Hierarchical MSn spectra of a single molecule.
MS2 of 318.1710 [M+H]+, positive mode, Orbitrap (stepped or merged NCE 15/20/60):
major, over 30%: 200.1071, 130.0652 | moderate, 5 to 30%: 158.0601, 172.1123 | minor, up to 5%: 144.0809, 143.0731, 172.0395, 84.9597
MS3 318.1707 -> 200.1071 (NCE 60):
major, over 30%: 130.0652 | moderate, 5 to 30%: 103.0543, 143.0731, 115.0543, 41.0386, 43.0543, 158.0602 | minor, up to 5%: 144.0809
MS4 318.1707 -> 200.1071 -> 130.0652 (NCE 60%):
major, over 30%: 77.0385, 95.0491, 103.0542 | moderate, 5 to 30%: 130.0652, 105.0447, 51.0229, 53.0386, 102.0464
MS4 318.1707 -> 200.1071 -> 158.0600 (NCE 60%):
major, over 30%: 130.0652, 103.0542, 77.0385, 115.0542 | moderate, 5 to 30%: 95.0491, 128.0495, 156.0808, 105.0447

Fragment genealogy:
C18H24NO4+ -(C5H10O3)-> C13H14NO+ -(C4H6O)-> C9H8N+
C18H24NO4+ -(C5H10O3)-> C13H14NO+ -(C3H6)-> C10H8NO+
{"formula": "C18H23NO4", "class": "Organoheterocyclic compounds > Indoles and derivatives", "smiles": "CCCN1C(=O)C(O)(C2COC(C)(C)CC2=O)c2ccccc21"}
